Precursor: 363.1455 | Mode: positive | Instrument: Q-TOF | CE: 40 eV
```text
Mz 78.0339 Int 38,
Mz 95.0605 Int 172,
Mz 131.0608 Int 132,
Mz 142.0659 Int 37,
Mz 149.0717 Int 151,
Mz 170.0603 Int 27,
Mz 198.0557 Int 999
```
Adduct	[M+H]+
Neutral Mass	362.1379
Formula	C20H18N4O3
Fragments	198.0557 C12H8NO2+; 149.0717 C8H9N2O+; 95.0605 C5H7N2+
Smiles	O=C(CCNC(=O)c1ccc(Oc2cccnc2)cc1)Nc1ccccn1
